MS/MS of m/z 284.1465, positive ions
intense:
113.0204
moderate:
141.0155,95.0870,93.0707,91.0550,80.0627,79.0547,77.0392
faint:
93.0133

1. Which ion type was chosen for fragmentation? [M+H]+
2. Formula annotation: C15H19F2NO2
3. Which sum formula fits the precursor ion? C15H20F2NO2+
4. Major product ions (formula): 141.0155 C7H3F2O+; 113.0204 C6H3F2+; 79.0547 C6H7+
5. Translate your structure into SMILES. COC1C(C)C(NC(=O)c2cc(F)cc(F)c2)C1(C)C
6. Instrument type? Bruker timsTOF Pro 2
7. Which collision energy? 60 eV
8. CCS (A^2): 166.0
